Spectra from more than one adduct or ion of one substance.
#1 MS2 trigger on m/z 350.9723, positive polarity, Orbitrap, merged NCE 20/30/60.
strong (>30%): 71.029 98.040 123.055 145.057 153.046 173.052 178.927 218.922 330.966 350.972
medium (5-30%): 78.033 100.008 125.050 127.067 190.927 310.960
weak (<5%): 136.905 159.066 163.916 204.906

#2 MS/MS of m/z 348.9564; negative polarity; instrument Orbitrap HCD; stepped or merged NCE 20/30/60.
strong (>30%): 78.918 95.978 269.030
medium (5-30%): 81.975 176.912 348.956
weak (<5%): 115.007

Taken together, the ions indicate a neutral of 349.9650 from 350.9723 as [M+H]+; 349.9637 from 348.9564 as [M-H]-.
FORMULA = C10H9BrF2N4OS
FRAGMENTS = from the [M-H]- precursor, 269.030 C10H7F2N4OS-, 176.912 C3H2BrN2S-, 95.978 C3N2S-, 81.975 C3NS-, 78.918 Br-
SMILES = c1(C(F)F)cc(C)n(CC(=O)Nc2ncc(Br)s2)n1
NAME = N-(5-bromo-1,3-thiazol-2-yl)-2-[3-(difluoromethyl)-5-methyl-1H-pyrazol-1-yl]acetamide
